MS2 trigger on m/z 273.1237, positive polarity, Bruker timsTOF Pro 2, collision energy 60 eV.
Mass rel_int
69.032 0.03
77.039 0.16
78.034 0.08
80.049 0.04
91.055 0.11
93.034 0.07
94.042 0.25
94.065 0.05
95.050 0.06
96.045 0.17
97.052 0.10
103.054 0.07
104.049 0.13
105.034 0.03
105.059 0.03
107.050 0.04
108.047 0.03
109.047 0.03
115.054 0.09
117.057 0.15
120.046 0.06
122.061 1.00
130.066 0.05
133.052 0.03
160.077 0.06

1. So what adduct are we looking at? [M+H]+
2. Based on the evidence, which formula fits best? C15H16N2O3
3. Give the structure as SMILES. O=C(COc1ccc(N2CCCC2=O)cc1)NCC#C
4. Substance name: 2-[4-(2-oxopyrrolidin-1-yl)phenoxy]-N-(prop-2-yn-1-yl)acetamide
